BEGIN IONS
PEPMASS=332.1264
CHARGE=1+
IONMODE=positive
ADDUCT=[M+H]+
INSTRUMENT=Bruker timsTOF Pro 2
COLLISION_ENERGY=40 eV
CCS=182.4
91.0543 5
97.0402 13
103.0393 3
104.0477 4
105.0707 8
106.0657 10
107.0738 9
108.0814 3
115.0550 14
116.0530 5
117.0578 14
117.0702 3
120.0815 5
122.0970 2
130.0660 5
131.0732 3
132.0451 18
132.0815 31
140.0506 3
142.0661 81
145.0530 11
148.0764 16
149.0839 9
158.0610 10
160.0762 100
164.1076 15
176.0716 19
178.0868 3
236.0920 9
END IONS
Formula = C16H17N3O5
Smiles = COC(C)(C(=O)O)C(=O)Nc1cccc(Cn2cccnc2=O)c1
